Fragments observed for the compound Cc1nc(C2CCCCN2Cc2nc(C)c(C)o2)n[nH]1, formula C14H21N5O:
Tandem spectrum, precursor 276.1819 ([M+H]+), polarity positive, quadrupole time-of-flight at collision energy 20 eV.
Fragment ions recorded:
|mass|Intensity|Ion|
|-----|-----|-----|
|84.081|0.03|C5H10N+|
|110.061|0.06|C6H8NO+|
|167.129|0.06|C8H15N4+|
|179.130|1.00|C9H15N4+|
|193.134|0.62|C11H17N2O+|
|276.183|0.28|C14H22N5O+|
Ion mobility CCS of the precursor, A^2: 166.0
